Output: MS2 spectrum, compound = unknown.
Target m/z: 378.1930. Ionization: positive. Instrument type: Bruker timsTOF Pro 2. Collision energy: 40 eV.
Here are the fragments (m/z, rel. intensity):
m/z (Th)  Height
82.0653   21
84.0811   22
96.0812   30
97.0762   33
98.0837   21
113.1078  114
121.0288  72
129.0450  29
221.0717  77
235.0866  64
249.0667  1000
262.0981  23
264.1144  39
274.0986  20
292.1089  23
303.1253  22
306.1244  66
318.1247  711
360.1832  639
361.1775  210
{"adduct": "[M+H]+", "precursor_ion": "C21H24N5O2+", "neutral_losses": "H2O (water) to 360.1832", "formula": "C21H23N5O2", "rdbe": "13", "groups": "amide; primary amine; tertiary amine; benzene ring; piperazine; pyrimidine", "smiles": "CN1CCN(C(=O)c2ccc(-n3cnc4ccccc4c3=O)cc2)C(CN)C1"}
